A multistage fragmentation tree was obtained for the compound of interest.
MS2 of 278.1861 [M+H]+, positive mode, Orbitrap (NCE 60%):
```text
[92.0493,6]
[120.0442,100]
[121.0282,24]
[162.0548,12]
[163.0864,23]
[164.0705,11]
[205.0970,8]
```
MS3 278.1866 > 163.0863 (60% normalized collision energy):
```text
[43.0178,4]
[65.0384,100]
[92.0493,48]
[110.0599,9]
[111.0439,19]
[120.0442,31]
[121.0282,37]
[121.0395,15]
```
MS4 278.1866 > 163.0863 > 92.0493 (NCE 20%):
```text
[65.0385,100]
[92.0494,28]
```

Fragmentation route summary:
C15H24N3O2+ -(C6H13NO)-> C9H11N2O+ -(C3H5NO)-> C6H6N+
{"formula": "C15H23N3O2", "smiles": "CCN(CC)CCNC(=O)c1ccc(NC(C)=O)cc1", "name": "N-Acetylprocainamide"}
